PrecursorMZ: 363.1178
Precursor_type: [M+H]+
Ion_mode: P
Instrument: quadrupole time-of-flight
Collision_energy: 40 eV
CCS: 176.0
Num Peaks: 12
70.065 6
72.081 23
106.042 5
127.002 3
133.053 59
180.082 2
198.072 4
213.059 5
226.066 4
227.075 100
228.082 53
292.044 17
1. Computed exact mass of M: 362.1100
2. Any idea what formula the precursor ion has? C18H20FN2O3S+
3. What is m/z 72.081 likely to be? C4H10N+
4. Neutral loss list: C4H9N (pyrrolidine) to 292.044
5. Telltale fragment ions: 70.065 = pyrrolinium (proline/pyrrolidine immonium)
6. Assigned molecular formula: C18H19FN2O3S
7. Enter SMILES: Cc1cccc(NS(=O)(=O)c2ccccc2F)c1C(=O)N1CCCC1
